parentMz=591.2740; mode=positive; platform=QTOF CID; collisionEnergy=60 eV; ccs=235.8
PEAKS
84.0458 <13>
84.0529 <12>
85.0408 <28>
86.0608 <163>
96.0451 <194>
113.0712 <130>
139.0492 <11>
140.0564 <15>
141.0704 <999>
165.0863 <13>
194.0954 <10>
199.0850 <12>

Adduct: [2M+H]+
Neutral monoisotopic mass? 295.1321
What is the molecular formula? C17H17N3O2
Structure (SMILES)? c1cc2ccccc2cc1CNC(=O)Nc1c(C)noc1C
